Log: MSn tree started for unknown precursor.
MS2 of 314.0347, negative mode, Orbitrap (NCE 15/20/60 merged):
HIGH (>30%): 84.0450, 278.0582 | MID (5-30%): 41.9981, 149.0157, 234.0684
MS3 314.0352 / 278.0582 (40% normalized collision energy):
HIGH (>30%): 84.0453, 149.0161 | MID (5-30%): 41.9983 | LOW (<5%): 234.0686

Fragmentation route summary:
C14H14Cl2NO3-, minus ClH gives C14H13ClNO3-
1. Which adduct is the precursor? [M+Cl]-
2. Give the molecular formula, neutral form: C14H14ClNO3
3. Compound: 2-[(4-chloro-2,3-dihydro-1H-inden-1-yl)carbamoyl]cyclopropane-1-carboxylic acid
4. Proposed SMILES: O=C(O)C1CC1C(=O)NC1CCc2c(Cl)cccc21
